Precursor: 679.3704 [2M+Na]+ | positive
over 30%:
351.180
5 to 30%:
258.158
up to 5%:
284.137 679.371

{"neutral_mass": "328.1899", "formula": "C18H24N4O2", "rdbe": "9", "smiles": "O=C(NCC(NC(=O)c1ccc[nH]1)C1CCCCC1)c1ccc[nH]1", "instrument": "Bruker timsTOF Pro 2", "collision_energy": "20/40/60 eV combined", "ccs": "256.5"}
